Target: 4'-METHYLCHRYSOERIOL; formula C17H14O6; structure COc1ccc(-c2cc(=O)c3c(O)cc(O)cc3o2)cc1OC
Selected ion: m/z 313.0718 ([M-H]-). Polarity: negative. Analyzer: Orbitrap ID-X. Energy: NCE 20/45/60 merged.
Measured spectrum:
63.0236 = 2 / 255.0290 = 59 C14H7O5- / 268.0368 = 3 C15H8O5- / 269.0446 = 17 C15H9O5- / 283.0237 = 29 C15H7O6- / 297.0392 = 38 C16H9O6- / 298.0471 = 18 C16H10O6- / 313.0704 = 100 C17H13O6-
